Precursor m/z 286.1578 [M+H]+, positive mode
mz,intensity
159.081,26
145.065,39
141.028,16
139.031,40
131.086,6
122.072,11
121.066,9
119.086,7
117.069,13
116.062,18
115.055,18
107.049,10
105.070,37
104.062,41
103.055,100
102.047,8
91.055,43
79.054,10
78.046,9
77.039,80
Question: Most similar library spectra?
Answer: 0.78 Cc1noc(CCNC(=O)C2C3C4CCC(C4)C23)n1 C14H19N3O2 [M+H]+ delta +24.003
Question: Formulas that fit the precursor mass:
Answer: C11H25FNO4P (0.0 ppm), C15H24ClNO2 (+3.4 ppm), C9H19N9S (+7.4 ppm), C18H20FNO (-8.3 ppm), C8H21ClFN7O (+8.8 ppm); 21 CHNOPSFCl formulas within 10 ppm
Question: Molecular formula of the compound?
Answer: C15H24ClNO2
Question: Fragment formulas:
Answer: 103.055 C8H7+, 91.055 C7H7+, 77.039 C6H5+
Question: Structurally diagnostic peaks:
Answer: 77.039 = phenyl
Question: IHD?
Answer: 4
Question: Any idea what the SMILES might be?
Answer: Cc1cc(OCC(O)CNC(C)(C)C)cc(C)c1Cl
Question: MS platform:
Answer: Bruker timsTOF Pro 2
Question: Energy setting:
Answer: 60 eV
Question: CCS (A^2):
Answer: 173.3
